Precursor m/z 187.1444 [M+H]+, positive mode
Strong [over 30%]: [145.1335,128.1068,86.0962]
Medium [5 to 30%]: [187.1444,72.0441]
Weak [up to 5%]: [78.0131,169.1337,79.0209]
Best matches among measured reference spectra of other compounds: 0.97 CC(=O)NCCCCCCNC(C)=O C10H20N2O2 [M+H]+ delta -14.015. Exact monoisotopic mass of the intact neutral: 186.1368. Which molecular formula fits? C9H18N2O2. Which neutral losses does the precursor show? C2H2O (ketene) to 145.1335. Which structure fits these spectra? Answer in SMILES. C(CCCNC(C)=O)CNC(C)=O. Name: N-(5-acetamidopentyl)acetamide. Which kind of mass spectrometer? Orbitrap ID-X. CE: NCE 20%.
